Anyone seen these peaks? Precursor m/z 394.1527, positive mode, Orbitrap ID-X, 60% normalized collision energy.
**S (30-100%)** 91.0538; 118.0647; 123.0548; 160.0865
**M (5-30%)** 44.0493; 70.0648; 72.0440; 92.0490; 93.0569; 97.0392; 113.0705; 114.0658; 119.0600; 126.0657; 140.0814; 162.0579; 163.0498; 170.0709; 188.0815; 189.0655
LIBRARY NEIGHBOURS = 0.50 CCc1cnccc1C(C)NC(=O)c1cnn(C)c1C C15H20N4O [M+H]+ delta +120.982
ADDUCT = [M+H]+
FORMULA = C17H23N5O4S
PRECURSOR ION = C17H24N5O4S+
RDBE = 9
SMILES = CC1N=C(C(=O)NCCN2CCS(=O)(=O)CC2)NN(c2ccccc2)C1=O
